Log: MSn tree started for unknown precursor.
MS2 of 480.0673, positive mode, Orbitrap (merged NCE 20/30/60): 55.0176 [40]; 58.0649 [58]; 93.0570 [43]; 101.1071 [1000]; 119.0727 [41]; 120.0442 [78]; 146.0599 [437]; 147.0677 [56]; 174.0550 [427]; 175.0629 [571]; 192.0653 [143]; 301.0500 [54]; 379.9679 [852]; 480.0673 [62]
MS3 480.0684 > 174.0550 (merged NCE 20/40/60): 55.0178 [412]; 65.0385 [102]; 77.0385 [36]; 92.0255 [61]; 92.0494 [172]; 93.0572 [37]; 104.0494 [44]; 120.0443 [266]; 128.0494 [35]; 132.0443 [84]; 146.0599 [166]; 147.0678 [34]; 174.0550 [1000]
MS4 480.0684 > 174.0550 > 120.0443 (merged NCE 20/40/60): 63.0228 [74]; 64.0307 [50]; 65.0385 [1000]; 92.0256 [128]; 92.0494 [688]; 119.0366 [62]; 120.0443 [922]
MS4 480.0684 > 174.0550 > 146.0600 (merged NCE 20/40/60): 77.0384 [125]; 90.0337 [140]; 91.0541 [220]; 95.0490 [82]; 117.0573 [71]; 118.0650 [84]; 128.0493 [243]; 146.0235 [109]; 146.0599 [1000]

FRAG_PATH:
C21H24BrClN3O3+ -(C11H16BrClN2O)-> C10H8NO2+ -(C3H2O)-> C7H6NO+
C21H24BrClN3O3+ -(C11H16BrClN2O)-> C10H8NO2+ -(CO)-> C9H8NO+
- Precursor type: [M+H]+
- Assigned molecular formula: C21H23BrClN3O3
- Tentative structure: CC(Oc1ccc(Cl)cc1Br)C(=O)Nc1ccccc1C(=O)N1CCN(C)CC1
